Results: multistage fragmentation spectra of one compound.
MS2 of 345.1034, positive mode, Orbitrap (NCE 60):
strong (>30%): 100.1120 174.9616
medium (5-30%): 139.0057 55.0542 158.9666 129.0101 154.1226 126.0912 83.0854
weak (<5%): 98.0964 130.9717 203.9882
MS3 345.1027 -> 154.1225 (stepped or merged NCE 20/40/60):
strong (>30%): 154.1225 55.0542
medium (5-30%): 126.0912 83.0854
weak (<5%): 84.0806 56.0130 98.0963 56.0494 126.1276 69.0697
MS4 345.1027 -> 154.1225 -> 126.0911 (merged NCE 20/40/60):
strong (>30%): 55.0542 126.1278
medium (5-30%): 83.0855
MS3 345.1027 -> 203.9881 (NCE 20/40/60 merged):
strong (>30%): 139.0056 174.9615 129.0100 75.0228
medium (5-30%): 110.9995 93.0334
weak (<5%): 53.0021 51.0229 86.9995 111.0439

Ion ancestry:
C15H22ClN2O3S+ -(C6H6ClNO2S)-> C9H16NO+ -(C2H4)-> C7H12NO+
C15H22ClN2O3S+ -(C8H15NO)-> C7H7ClNO2S+
Adduct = [M+H]+
Formula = C15H21ClN2O3S
Smiles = CC1CCN(C(=O)CCNS(=O)(=O)c2ccc(Cl)cc2)CC1
